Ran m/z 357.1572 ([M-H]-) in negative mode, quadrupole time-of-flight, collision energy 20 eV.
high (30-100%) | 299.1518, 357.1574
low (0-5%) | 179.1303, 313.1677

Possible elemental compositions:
C18H22N4O4 (+1.0 ppm), C19H18N8 (-2.7 ppm), C20H26ClF3 (-8.5 ppm); 67 CHNOPSFCl formulas within 10 ppm
From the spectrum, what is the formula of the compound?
C18H22N4O4
Groups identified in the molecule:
carboxylic acid; amide; benzene ring; piperidine
Proposed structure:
CCc1nc(C2CCN(C(=O)c3ccc(OCC(=O)O)cc3)CC2)n[nH]1
